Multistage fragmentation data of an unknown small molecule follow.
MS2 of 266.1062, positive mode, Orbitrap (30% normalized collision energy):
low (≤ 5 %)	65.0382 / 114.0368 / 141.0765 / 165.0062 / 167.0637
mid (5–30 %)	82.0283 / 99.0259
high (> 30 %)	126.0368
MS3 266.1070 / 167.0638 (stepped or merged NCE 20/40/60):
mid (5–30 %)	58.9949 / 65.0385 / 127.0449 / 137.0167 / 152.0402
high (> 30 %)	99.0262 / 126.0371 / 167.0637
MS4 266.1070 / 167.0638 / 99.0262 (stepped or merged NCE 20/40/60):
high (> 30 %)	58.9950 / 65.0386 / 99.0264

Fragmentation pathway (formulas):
C11H16N5OS+, minus C3H5N3O gives C8H11N2S+
adduct	[M+H]+
formula	C11H15N5OS
smiles	CCc1cnc(CN(C)C(=O)c2cnnn2C)s1
